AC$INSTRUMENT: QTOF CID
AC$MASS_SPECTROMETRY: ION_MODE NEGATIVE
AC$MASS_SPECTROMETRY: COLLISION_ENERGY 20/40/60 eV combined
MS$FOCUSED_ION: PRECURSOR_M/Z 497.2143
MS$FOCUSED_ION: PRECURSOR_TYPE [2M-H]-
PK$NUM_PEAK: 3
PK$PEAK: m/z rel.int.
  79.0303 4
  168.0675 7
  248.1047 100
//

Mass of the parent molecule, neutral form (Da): 249.1113. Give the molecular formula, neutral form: C12H15N3O3. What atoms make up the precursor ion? C24H29N6O6-. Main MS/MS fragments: 248.1047 C12H14N3O3-, 168.0675 C8H10NO3-, 79.0303 C4H3N2-. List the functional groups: carboxylic acid, amide. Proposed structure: O=C(NC1CCC(C(=O)O)CC1)c1ccnnc1.
